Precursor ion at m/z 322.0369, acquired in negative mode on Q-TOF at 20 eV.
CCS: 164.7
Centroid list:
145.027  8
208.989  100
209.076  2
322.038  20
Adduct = [M-H]-
Neutral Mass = 323.0439
Precursor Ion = C12H11F3NO4S-
Fragments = 208.989 C7H4F3O2S-; 145.027 C7H4F3-
Formula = C12H12F3NO4S
Rdbe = 6
Groups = carboxylic acid; sulfonamide; benzene ring; pyrrolidine; trifluoromethyl
Smiles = O=C(O)C1CCCN1S(=O)(=O)c1cccc(C(F)(F)F)c1
